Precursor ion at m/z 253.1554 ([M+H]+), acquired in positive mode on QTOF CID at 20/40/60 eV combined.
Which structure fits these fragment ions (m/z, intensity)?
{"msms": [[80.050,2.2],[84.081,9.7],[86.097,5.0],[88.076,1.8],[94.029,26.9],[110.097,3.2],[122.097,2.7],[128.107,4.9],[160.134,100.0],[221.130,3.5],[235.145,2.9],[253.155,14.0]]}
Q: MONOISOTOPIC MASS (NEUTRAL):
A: 252.1474
Q: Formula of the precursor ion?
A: C13H21N2O3+
Q: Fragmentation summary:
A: 221.130 C12H17N2O2+, 160.134 C8H18NO2+, 128.107 C7H14NO+, 110.097 C7H12N+, 94.029 C5H4NO+, 86.097 C5H12N+, 84.081 C5H10N+
Q: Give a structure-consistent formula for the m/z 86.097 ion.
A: C5H12N+
Q: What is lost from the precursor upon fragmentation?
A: CH4O (methanol) to 221.130
Q: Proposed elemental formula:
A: C13H20N2O3
Q: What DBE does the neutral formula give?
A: 5
Q: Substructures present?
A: amide; methoxy; morpholine
Q: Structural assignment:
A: COCC1CN(C(=O)c2ccc[nH]2)CC(C)(C)O1
